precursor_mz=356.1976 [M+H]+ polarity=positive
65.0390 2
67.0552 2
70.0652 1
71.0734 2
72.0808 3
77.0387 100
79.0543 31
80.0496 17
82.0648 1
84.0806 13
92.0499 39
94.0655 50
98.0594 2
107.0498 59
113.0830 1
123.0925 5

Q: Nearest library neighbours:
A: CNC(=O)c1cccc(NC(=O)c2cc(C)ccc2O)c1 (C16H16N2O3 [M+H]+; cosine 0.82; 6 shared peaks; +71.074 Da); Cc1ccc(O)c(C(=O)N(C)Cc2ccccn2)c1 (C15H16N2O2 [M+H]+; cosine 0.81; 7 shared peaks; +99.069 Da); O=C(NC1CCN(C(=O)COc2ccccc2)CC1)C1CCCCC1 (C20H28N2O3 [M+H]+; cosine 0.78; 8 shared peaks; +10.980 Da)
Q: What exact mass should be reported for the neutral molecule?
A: 355.1896
Q: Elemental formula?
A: C20H25N3O3
Q: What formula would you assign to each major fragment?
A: 107.0498 C7H7O+, 94.0655 C6H8N+, 92.0499 C6H6N+, 79.0543 C6H7+, 77.0387 C6H5+
Q: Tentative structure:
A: CC(C)C(NC(=O)COc1ccccc1)C(=O)N(C)Cc1cccnc1
Q: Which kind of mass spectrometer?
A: Bruker timsTOF Pro 2
Q: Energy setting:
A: 60 eV
Q: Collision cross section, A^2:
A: 178.1
